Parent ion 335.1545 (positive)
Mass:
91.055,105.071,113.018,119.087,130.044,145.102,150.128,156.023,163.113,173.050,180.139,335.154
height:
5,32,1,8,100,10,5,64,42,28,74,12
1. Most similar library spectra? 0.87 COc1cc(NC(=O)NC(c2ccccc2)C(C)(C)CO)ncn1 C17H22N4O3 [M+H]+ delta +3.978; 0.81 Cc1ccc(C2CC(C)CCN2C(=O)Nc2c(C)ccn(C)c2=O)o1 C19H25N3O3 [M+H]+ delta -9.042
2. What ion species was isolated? [M+H]+
3. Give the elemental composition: C16H22N4O2S
4. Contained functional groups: alcohol, urea, benzene ring
5. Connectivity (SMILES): CCc1nnc(NC(=O)NC(c2ccccc2)C(C)(C)CO)s1
6. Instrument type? Bruker timsTOF Pro 2
7. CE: 20 eV
8. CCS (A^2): 183.4
